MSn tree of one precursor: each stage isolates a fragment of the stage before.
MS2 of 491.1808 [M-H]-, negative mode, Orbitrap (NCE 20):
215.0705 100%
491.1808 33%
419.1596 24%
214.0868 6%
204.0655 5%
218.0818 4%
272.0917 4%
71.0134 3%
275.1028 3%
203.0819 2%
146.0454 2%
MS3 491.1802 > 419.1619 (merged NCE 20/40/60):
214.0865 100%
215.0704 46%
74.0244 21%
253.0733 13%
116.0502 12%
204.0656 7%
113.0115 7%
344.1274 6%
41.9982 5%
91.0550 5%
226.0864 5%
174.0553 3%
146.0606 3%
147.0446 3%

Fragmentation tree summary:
C27H27N2O7- -(C3H4O2)-> C24H23N2O5-
- Best-fit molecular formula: C27H28N2O7
- Predicted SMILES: O=c1oc2c(C)c(OCC(=O)NC(Cc3ccccc3)C(=O)NCCC(=O)O)ccc2c2c1CCC2
- Name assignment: EiM07-17364
